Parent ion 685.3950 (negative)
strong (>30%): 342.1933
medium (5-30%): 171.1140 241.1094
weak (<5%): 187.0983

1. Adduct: [2M-H]-
2. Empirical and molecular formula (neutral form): C18H25N5O2
3. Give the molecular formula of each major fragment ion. 342.1933 C18H24N5O2-; 241.1094 C13H13N4O-; 171.1140 C8H15N2O2-
4. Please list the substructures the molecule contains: amide, benzene ring
5. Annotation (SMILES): Cc1nc(C(NC(=O)CCNC(=O)C(C)(C)C)c2ccccc2)n[nH]1
6. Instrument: Bruker timsTOF Pro 2
7. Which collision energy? 40 eV
8. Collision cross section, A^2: 266.8
